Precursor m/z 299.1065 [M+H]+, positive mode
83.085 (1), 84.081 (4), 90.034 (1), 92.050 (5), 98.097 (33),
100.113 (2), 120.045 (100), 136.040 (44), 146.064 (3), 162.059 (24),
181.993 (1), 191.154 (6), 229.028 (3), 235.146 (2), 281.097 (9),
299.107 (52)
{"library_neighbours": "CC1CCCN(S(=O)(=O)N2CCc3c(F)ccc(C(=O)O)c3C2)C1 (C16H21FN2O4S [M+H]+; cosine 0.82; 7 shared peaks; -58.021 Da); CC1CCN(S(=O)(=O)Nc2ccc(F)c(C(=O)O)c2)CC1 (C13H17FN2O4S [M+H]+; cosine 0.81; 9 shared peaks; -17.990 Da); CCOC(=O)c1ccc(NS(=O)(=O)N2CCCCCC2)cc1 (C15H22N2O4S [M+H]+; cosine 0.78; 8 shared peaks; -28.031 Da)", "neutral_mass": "298.0987", "formula": "C13H18N2O4S", "fragments": "281.097 C13H17N2O3S+; 162.059 C6H12NO2S+; 136.040 C7H6NO2+; 120.045 C7H6NO+; 98.097 C6H12N+", "groups": "carboxylic acid, aniline nitrogen, sulfonamide, benzene ring, piperidine", "smiles": "CC1CCCN(S(=O)(=O)Nc2cccc(C(=O)O)c2)C1", "instrument": "Bruker timsTOF Pro 2", "collision_energy": "20 eV", "ccs": "163.2"}
